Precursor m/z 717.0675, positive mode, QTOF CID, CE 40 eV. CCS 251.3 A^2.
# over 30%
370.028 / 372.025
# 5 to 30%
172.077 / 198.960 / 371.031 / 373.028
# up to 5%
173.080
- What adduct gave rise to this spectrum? [2M+Na]+
- What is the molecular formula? C17H14ClNO3S
- Elemental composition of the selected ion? C34H28Cl2N2NaO6S2+
- What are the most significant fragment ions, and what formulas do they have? 370.028 C17H14ClNNaO3S+
- Enter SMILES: Cc1oc(-c2ccccc2)nc1CS(=O)(=O)c1cccc(Cl)c1
